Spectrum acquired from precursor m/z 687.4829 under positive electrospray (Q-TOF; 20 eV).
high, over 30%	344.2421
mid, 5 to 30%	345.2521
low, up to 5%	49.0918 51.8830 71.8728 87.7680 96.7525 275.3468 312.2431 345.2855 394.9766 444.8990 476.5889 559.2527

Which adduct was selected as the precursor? [2M+H]+. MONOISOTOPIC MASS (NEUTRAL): 343.2372. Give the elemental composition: C19H29N5O. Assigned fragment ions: 344.2421 C19H30N5O+. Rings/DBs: 8.
